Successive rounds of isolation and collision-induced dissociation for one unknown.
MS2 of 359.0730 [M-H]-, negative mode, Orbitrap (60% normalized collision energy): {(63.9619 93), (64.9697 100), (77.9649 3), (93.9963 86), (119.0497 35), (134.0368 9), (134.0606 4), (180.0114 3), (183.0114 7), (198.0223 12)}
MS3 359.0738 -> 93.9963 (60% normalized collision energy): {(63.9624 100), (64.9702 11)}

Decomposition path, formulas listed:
C14H19N2O5S2- -(C13H15NO3S)-> CH4NO2S-
{"formula": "C14H20N2O5S2", "smiles": "CNS(=O)(=O)C1CCN(S(=O)(=O)c2cccc3c2OCC3)CC1"}
